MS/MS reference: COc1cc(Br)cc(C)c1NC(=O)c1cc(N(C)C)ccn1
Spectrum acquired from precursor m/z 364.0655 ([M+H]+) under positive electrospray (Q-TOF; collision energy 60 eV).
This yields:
+++ [above 30% of base peak] at m/z 106.0530,121.0766.
++ [5-30%] at m/z 79.0425,80.0501,81.0583,92.0502,93.0578,94.0656,95.0609,105.0453,224.1190,237.0905.
